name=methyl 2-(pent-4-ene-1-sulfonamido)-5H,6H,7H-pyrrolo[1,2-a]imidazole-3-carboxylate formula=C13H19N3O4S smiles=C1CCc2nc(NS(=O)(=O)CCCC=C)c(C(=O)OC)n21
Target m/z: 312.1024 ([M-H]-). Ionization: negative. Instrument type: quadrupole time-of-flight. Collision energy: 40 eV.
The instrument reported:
MAJOR, > 30 %: 125.035 [C5H5N2O2-]	152.046 [C6H6N3O2-]	284.071 [C11H14N3O4S-]
MODERATE, 5–30 %: 93.046 [C5H5N2-]	96.057 [C4H6N3-]	107.050	151.039	180.078 [C8H10N3O2-]	312.103 [C13H18N3O4S-]
MINOR, ≤ 5 %: 92.026 [C4H2N3-]	110.012	121.065	134.033	136.014 [C5H2N3O2-]	164.045 [C7H6N3O2-]	179.070	184.017 [C6H6N3O2S-]	188.084
